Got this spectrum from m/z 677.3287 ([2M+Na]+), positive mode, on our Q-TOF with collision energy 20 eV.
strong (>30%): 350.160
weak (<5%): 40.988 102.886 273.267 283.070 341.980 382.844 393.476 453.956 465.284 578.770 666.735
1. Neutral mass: 327.1695
2. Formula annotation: C17H21N5O2
3. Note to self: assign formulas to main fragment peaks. 350.160 C17H21N5NaO2+
